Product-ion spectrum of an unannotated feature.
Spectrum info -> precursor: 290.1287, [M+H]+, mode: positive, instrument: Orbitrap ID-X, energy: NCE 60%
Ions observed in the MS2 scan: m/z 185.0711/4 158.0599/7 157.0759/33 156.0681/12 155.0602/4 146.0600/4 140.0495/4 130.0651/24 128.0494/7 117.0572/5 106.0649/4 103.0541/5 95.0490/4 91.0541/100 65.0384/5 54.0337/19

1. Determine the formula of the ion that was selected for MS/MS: C18H16N3O+
2. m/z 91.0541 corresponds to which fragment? C7H7+
3. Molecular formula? C18H15N3O
4. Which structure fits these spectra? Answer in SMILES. O=C(NCc1ccccc1)c1cnnc(-c2ccccc2)c1
